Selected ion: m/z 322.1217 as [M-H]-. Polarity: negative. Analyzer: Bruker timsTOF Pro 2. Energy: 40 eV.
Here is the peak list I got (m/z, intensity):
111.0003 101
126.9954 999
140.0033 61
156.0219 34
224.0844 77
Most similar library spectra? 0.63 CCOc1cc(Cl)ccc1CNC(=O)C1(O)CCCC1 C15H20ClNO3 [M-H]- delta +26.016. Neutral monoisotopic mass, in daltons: 323.1288. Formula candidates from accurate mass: C17H22ClNO3 (+0.5 ppm), C23H17NO (-6.3 ppm), C12H22FN3O4S (-7.8 ppm), C10H21N5O5S (+8.2 ppm), C10H16F3N7O2 (-8.6 ppm); 42 CHNOPSFCl formulas within 10 ppm. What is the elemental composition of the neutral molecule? C17H22ClNO3. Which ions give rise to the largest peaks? 224.0844 C12H15ClNO-, 126.9954 C6H4ClO-, 111.0003 C6H4Cl-. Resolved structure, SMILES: O=C(O)CC1CCCN1Cc1cc(Cl)ccc1OCC1CC1.
